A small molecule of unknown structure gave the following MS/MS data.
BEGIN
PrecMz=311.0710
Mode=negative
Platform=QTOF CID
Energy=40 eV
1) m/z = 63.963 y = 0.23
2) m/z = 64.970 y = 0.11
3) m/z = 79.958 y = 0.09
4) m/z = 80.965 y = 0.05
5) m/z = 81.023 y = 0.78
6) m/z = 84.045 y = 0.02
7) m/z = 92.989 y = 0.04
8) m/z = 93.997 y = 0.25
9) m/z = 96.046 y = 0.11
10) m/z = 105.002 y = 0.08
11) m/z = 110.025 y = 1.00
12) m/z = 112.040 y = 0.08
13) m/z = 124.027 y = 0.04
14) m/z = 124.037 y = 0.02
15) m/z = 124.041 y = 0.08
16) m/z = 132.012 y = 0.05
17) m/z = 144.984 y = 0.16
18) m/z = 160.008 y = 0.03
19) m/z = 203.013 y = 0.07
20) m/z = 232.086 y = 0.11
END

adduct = [M-H]-
formula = C13H16N2O5S
smiles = C(=O)(NC(C)Cc1ccco1)c1ccc(S(=O)(=O)NC)o1
